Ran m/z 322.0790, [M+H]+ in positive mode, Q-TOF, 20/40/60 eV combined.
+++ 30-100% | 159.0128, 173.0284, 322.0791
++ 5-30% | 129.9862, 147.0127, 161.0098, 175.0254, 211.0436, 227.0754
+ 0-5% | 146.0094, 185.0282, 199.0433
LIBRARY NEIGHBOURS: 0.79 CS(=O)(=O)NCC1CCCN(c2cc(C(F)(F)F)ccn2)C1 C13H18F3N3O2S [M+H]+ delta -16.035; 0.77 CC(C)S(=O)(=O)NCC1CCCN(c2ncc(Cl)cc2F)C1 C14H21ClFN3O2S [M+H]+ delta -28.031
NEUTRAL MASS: 321.0714
FORMULA: C12H17ClFN3O2S
SMILES: CS(=O)(=O)NCC1CCCN(c2ncc(Cl)cc2F)C1
NAME: N-{[1-(5-chloro-3-fluoropyridin-2-yl)piperidin-3-yl]methyl}methanesulfonamide
